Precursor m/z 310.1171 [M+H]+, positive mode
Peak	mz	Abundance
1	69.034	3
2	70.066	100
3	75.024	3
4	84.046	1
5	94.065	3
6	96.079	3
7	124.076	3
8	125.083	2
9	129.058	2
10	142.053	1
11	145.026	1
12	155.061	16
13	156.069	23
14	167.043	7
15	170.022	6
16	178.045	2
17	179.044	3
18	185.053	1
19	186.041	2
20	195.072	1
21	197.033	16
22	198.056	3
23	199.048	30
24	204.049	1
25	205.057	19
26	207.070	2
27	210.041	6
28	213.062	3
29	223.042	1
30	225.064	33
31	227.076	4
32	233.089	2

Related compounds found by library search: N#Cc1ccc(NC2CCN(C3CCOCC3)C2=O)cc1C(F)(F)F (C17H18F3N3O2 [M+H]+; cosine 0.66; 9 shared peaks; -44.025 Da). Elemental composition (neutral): C15H14F3N3O. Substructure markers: 70.066 = pyrrolinium (proline/pyrrolidine immonium). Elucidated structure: N#Cc1ccc(NC2CCN(C3CC3)C2=O)cc1C(F)(F)F. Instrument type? Bruker timsTOF Pro 2. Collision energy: 40 eV. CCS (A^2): 171.7.
